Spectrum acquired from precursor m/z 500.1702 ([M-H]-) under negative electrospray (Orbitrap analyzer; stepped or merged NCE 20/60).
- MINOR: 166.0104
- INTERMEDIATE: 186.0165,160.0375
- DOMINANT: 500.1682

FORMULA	C28H22F3N5O
GROUPS	amide, benzene ring, pyrazole, trifluoromethyl
SMILES	Cc1ccc(C(=O)Nc2cccc(C(F)(F)F)c2)cc1-c1ccc2c(-c3cnn(C4CC4)c3)n[nH]c2c1
NAME	FGFR1/DDR2 inhibitor 1
